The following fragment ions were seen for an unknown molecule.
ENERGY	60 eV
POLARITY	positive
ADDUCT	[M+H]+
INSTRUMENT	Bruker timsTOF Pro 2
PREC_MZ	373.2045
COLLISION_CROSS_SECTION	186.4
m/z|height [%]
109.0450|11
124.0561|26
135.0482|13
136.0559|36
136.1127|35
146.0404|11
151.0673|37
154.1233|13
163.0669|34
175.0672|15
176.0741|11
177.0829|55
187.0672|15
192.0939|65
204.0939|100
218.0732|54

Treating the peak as [M+H]+ leaves a neutral of 373.2045 - 1.0073 = 372.1972 Da.
Note: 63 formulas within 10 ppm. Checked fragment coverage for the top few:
C13H25FN10S +1.0 ppm, 83%
C18H30FN2O3P -1.6 ppm, 80%
C14H33ClN4O3S +2.8 ppm, 89%
C20H25FN4O2 +2.9 ppm, 98%
C15H23F3N8 -6.9 ppm, 85%
best_formula=C20H25FN4O2 ppm_error=+2.9 rdbe=10
Assigned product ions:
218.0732 C11H9FN3O+, loss of C9H17NO
204.0939 C11H11FN3+, loss of C9H15NO2
192.0939 C10H11FN3+, loss of C10H15NO2
177.0829 C10H10FN2+, loss of C10H16N2O2
175.0672 C10H8FN2+, loss of C10H18N2O2
163.0669 C9H8FN2+, loss of C11H18N2O2
154.1233 C9H16NO+, loss of C11H10FN3O
146.0404 C9H5FN+, loss of C11H21N3O2
109.0450 C7H6F+, loss of C13H20N4O2; fluorobenzyl
Rough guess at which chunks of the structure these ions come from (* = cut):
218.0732 *C(=O)Nc1cc(C)nn1-c1ccc(F)cc1
192.0939 *Nc1cc(C)nn1-c1ccc(F)cc1
177.0829 *c1cc(C)nn1-c1ccc(F)cc1
175.0672 *c1cc(C)nn1-c1ccc(F)cc1
Answer: C20H25FN4O2, Cc1cc(NC(=O)CN2CCC(O)C23CCCC3)n(-c2ccc(F)cc2)n1
